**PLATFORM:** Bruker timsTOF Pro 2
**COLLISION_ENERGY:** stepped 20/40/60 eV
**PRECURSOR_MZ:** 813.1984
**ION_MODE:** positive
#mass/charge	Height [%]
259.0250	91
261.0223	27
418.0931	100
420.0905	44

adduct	[2M+Na]+
formula	C21H18ClN3O3
